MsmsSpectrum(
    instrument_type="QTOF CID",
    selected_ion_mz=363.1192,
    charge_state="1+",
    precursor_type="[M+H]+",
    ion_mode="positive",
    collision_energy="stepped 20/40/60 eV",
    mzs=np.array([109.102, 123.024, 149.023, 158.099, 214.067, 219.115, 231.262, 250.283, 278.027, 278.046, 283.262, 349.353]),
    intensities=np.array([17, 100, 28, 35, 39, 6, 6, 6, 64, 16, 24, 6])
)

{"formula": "C18H19FN2O3S", "smiles": "O=S(=O)(NC1CCCC1)c1ccc(NC(=O)c2ccccc2F)cc1", "name": "N-[4-(cyclopentylsulfamoyl)phenyl]-2-fluorobenzamide"}
